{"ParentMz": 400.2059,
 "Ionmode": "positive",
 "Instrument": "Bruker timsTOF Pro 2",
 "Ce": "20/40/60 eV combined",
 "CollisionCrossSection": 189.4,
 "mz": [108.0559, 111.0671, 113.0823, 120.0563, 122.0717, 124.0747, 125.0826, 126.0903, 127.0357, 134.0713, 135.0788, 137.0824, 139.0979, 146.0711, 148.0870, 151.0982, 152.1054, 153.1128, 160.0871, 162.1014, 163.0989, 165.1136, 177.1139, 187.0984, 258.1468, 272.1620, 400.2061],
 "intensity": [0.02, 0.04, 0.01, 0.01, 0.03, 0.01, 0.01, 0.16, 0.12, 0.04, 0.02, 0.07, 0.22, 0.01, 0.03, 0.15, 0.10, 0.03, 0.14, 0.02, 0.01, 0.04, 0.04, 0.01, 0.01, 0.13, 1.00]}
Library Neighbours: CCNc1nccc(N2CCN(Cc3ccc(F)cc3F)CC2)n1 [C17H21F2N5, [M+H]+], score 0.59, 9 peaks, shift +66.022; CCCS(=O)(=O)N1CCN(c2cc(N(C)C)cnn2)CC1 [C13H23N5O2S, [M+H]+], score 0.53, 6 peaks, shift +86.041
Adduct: [M+H]+
Formula: C20H23F2N7
Smiles: CN(Cc1ccc(F)c(F)c1)c1nnc(C2CCN(c3ncccn3)CC2)n1C
